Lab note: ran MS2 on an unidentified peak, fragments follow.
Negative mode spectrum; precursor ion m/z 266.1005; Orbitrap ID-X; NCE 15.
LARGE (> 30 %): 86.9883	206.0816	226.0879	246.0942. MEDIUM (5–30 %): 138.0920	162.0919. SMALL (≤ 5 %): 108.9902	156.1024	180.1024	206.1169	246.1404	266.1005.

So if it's [M-H]-, the molecule itself is 266.1005 + 1.0073 = 267.1078 Da.
Only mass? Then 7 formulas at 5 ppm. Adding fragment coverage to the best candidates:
C7H15F2N7S 0.0 ppm, 52%
C11H16F3NO3 -1.7 ppm, 57%
C14H15F2NO2 +2.6 ppm, 20%
For C11H16F3NO3, m/z 180.1024 corresponds to C10H14NO2-; C7H15F2N7S offers no such fragment.
Fragment-based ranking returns C11H16F3NO3; error = -1.7 ppm, RDBE = 3.
Taking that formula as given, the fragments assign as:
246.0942 C11H14F2NO3-, loss of hydrogen fluoride (FH)
226.0879 C11H13FNO3-, loss of F2H2
206.0816 C11H12NO3-, loss of F3H3
162.0919 C10H12NO-, loss of CH3F3O2
138.0920 C8H12NO-, loss of C3H3F3O2
Correct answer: O=C(O)CCC1CCCN(C(=O)CC(F)(F)F)C1 with formula C11H16F3NO3
